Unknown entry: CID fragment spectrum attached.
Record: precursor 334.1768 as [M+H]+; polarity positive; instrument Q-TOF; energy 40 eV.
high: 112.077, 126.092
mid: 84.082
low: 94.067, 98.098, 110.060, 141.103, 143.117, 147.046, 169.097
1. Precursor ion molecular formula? C17H24N3O4+
2. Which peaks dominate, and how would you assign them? 126.092 C7H12NO+, 112.077 C6H10NO+, 94.067 C6H8N+, 84.082 C5H10N+
3. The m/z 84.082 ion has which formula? C5H10N+
4. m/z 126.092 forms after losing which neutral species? C10H12N2O3
5. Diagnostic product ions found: 84.082 = tetrahydropyridinium (piperidine type)
6. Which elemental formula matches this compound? C17H23N3O4
7. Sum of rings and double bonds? 8
8. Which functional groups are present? amide, urea, benzene ring, piperidine
9. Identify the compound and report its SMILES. CNC(=O)C1CCN(C(=O)NCC2COc3ccccc3O2)CC1
10. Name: N1-[(2,3-dihydro-1,4-benzodioxin-2-yl)methyl]-N4-methylpiperidine-1,4-dicarboxamide
